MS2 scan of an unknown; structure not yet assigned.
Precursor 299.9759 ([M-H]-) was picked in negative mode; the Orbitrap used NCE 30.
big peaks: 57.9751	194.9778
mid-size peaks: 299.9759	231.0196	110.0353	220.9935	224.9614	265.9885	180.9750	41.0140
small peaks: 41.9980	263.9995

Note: [M-H]- assumed; M = 299.9759 + 1.0073 = 300.9832 Da.
Entry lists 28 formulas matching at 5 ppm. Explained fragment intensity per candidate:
C8H5FN5O3PS -1.0 ppm, 91%
C9H5ClFN5O2S -1.6 ppm, 97%
C10H9ClN3O2PS -3.3 ppm, 100%
C11H9Cl2N3OS -3.9 ppm, 100%
C8H12ClNO5S2 -4.5 ppm, 91%
Coverage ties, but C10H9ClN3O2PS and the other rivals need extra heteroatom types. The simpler C11H9Cl2N3OS is right (-3.9 ppm; RDBE 8).
Taking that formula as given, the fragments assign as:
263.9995 C11H7ClN3OS-, loss of hydrogen chloride (ClH)
110.0353 C4H4N3O-, loss of C7H4Cl2S
41.9980 CNO-, loss of C10H8Cl2N2S; cyanate
Observed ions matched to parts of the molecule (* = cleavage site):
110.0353 *c1nc(=O)c(C)n[nH]1
Candidate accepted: Cc1n[nH]c(SCc2ccc(Cl)cc2Cl)nc1=O, C11H9Cl2N3OS.
